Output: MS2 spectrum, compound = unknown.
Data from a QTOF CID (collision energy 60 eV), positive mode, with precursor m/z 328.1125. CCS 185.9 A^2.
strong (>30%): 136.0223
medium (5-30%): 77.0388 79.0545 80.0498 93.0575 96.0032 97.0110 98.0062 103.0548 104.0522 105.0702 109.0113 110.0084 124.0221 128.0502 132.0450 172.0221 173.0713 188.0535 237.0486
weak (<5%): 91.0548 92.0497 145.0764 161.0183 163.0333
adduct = [M+H]+
formula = C17H17N3O2S
smiles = CCc1ccc(-c2noc(-c3cnc(C4CCCO4)s3)n2)cc1
name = 3-(4-ethylphenyl)-5-[2-(oxolan-2-yl)-1,3-thiazol-5-yl]-1,2,4-oxadiazole
